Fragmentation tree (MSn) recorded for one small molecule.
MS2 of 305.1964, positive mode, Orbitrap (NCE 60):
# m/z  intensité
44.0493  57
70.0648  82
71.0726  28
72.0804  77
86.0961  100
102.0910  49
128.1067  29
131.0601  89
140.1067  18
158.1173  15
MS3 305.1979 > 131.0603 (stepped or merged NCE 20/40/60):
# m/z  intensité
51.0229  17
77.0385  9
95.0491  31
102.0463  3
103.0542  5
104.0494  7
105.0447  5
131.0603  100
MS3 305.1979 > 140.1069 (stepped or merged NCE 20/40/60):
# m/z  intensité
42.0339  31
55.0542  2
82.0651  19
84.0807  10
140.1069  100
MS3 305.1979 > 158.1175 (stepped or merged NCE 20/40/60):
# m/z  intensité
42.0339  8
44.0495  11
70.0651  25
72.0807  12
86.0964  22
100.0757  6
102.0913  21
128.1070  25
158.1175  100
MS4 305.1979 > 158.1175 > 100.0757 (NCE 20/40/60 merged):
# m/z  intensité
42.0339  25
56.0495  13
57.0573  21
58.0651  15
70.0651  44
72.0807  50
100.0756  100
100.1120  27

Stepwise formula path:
C16H25N4O2+ -(C8H18N2O2)-> C8H7N2+
C16H25N4O2+ -(C8H11N3O)-> C8H14NO+
C16H25N4O2+ -(C8H9N3)-> C8H16NO2+ -(C3H6O)-> C5H10NO+
{"adduct": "[M+H]+", "formula": "C16H24N4O2", "smiles": "N(Cc1cccc2[nH]ncc12)CC1(CO)COCC(C)N1C"}
